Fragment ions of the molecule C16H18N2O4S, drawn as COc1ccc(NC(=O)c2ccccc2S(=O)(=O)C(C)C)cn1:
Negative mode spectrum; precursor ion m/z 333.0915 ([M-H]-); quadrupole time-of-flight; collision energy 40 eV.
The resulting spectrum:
# large (30-100%)
108.034 [C5H4N2O-]
# medium (5-30%)
123.055 [C6H7N2O-] 135.019 [C6H3N2O2-] 141.001 [C6H5O2S-] 212.060 [C12H8N2O2-]
# small (0-5%)
107.018 [C3H7O2S-] 155.007 210.043 [C12H6N2O2-]
Collision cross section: 178.1
